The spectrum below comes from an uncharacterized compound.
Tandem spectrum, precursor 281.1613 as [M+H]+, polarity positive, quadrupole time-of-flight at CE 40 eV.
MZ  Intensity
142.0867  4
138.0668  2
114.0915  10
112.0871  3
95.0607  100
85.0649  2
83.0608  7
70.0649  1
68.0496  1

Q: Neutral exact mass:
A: 280.1535
Q: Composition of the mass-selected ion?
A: C13H21N4O3+
Q: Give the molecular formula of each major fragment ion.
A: 142.0867 C7H12NO2+; 114.0915 C6H12NO+; 112.0871 C5H10N3+; 95.0607 C5H7N2+; 83.0608 C4H7N2+
Q: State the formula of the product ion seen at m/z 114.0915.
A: C6H12NO+
Q: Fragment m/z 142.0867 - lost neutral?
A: C6H9N3O
Q: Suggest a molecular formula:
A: C13H20N4O3
Q: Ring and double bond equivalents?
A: 6
Q: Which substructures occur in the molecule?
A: amide, lactam, alcohol, imidazole
Q: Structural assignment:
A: Cn1cncc1CNC(=O)CN1CCCCC(O)C1=O
